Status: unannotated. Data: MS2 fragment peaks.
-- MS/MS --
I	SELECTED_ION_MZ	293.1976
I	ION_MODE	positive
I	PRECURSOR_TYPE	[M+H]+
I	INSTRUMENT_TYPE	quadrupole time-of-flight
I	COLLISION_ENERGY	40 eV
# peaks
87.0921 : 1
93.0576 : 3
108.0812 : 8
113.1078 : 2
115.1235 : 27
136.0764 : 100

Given [M+H]+, one obtains M = 293.1976 - 1.0073 = 292.1903 Da.
10 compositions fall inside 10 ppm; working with C15H24N4O2 (+1.4 ppm; RDBE 6).
Reading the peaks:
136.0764 C8H10NO+, loss of C7H15N3O
115.1235 C6H15N2+, loss of C9H10N2O2
108.0812 C7H10N+, loss of C8H15N3O2
Substructures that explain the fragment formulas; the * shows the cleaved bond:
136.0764 *Cc1c(C)cc(C)[nH]c1=O
115.1235 *N1CCN(CC)CC1
Final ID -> CCN1CCN(C(=O)NCc2c(C)cc(C)[nH]c2=O)CC1 | C15H24N4O2
